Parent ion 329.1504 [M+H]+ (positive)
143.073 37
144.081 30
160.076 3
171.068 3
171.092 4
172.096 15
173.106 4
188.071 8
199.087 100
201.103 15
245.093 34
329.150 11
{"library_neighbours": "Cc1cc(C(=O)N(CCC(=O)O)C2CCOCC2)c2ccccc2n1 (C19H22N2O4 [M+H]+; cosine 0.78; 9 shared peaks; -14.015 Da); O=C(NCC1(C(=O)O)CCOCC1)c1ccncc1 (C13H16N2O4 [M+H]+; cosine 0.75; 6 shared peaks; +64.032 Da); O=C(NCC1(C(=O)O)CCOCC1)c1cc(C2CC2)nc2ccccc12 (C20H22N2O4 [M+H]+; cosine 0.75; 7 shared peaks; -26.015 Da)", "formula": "C18H20N2O4", "fragments": "245.093 C13H13N2O3+; 199.087 C12H11N2O+; 143.073 C10H9N+", "groups": "carboxylic acid; amide; benzene ring; pyridine", "smiles": "Cc1cc(C(=O)N(CC(=O)O)C2CCOCC2)c2ccccc2n1", "instrument": "Bruker timsTOF Pro 2", "collision_energy": "40 eV", "ccs": "178.0"}
